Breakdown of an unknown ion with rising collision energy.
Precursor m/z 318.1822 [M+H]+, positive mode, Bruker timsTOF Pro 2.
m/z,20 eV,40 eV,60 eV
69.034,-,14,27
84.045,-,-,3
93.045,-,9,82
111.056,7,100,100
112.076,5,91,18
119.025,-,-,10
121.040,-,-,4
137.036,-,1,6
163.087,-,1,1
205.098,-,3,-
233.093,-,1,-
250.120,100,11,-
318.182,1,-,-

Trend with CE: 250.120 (C12H16N3O3+) dominant early, 111.056 (C5H7N2O+) dominant late.
- Identify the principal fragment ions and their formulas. 250.120 C12H16N3O3+; 112.076 C6H10NO+; 111.056 C5H7N2O+; 93.045 C5H5N2+; 69.034 C4H5O+
- Determine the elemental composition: C17H23N3O3
- What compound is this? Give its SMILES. C1(=O)CC(C)CC(C(=O)Nc2ccc(OC3CCCC3)nc2)N1
